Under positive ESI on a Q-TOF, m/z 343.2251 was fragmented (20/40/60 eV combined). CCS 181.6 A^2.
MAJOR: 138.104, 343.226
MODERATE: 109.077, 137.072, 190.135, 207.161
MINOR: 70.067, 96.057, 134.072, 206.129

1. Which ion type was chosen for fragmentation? [M+H]+
2. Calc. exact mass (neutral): 342.2168
3. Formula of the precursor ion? C18H27N6O+
4. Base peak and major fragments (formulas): 190.135 C11H16N3+, 138.104 C7H12N3+, 109.077 C6H9N2+
5. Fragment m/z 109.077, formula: C6H9N2+
6. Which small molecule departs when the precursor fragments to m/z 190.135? C7H11N3O
7. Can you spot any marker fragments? 70.067 = pyrrolinium (proline/pyrrolidine immonium)
8. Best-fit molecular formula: C18H26N6O
9. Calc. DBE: 9
10. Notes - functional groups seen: amide, pyrrolidine, pyrazole
11. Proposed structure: Cc1n[nH]c(C)c1CC(=O)N1CCCC1c1nnc2n1CCCCC2
